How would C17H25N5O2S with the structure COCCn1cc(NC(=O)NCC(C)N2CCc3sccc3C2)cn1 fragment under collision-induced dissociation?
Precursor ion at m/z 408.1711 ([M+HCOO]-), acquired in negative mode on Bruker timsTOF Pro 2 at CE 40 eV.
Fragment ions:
[81.032, 22]
[109.012, 14] (C6H5S-)
[121.012, 7] (C7H5S-)
[140.083, 100] (C6H10N3O-)
[149.071, 5]
[163.112, 3]
[221.076, 40] (C11H13N2OS-)
[221.086, 7]
[362.168, 7] (C17H24N5O2S-)
Ion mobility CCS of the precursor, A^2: 205.9
